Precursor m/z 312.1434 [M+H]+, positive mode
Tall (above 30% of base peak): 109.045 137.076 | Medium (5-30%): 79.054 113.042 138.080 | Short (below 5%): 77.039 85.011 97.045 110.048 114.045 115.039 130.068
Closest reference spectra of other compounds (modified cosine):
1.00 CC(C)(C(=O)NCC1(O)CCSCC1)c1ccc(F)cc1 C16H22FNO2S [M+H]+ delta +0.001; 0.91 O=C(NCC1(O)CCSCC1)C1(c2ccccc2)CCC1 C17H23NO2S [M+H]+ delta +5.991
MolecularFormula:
C16H22FNO2S
Product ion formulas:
137.076 C9H10F+, 113.042 C6H9S+, 109.045 C7H6F+
Any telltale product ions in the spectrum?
109.045 = fluorobenzyl; 77.039 = phenyl
What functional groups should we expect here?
amide; alcohol; thioether; benzene ring; aryl fluoride
Can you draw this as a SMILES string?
CC(C)(C(=O)NCC1(O)CCSCC1)c1cccc(F)c1
Instrument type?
Bruker timsTOF Pro 2
Energy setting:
40 eV
Collision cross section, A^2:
173.0
